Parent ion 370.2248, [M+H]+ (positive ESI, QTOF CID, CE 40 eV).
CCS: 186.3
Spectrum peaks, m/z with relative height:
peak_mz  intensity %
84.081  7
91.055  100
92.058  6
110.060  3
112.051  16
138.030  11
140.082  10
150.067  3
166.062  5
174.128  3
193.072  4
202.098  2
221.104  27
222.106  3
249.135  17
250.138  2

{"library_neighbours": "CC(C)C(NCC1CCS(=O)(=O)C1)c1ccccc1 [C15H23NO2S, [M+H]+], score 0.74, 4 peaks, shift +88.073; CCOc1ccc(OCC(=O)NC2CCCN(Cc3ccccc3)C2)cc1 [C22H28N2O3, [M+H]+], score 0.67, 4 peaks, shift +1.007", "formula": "C20H27N5O2", "precursor_ion": "C20H28N5O2+", "fragments": "249.135 C12H17N4O2+, 221.104 C10H13N4O2+, 91.055 C7H7+", "smiles": "CCOc1cc(NC2CCN(C(=O)N(C)Cc3ccccc3)CC2)ncn1"}
